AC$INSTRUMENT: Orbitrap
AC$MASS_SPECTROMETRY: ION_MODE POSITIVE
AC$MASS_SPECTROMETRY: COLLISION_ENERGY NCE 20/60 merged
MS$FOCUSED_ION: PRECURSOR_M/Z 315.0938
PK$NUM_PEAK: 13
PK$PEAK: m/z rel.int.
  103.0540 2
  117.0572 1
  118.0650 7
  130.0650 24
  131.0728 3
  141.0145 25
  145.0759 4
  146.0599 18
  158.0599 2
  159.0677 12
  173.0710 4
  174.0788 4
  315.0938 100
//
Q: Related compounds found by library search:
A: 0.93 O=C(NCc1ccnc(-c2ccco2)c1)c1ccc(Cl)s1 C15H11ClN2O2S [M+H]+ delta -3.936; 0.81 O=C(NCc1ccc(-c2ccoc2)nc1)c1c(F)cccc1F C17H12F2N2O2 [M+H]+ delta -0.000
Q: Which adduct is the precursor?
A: [M+H]+
Q: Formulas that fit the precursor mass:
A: C17H12F2N2O2 (-0.5 ppm), C14H16ClF5 (+1.4 ppm), C11H22O6S2 (+2.4 ppm), C11H18Cl2F2N4 (-3.6 ppm); 35 CHNOPSFCl formulas within 5 ppm
Q: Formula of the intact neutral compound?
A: C17H12F2N2O2
Q: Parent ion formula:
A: C17H13F2N2O2+
Q: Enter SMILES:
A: O=C(NCc1ccnc(-c2ccco2)c1)c1c(F)cccc1F
